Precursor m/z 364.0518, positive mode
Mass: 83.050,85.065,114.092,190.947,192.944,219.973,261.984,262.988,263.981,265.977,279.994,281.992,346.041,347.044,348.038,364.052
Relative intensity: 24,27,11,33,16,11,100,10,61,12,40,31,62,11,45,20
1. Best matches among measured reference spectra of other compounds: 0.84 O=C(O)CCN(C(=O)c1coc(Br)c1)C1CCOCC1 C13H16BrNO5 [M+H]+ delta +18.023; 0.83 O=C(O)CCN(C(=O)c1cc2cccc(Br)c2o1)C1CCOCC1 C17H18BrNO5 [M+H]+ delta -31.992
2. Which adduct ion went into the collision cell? [M+H]+
3. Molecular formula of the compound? C15H16Cl2FNO4
4. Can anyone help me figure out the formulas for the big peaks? 346.041 C15H15Cl2FNO3+; 279.994 C10H9Cl2FNO3+; 261.984 C10H7Cl2FNO2+; 219.973 C8H5Cl2FNO+; 190.947 C7H2Cl2FO+; 114.092 C6H12NO+; 85.065 C5H9O+; 83.050 C5H7O+
5. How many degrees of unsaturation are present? 7
6. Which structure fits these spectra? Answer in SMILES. O=C(O)CCN(C(=O)c1cc(F)c(Cl)cc1Cl)C1CCOCC1
7. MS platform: Bruker timsTOF Pro 2
8. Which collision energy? 20 eV
9. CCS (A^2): 174.1
